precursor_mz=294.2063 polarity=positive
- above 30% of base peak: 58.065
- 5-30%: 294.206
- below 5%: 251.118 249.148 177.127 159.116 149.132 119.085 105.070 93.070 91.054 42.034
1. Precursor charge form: [M+H]+
2. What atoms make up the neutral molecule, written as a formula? C17H27NO3
3. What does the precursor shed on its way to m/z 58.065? C14H20O3
4. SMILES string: CC1=CCCC2(C)OC2C2OC(=O)C(CN(C)C)C2CC1
5. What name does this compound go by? DMAPT
6. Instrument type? Orbitrap ID-X
7. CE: stepped or merged NCE 20/30/60
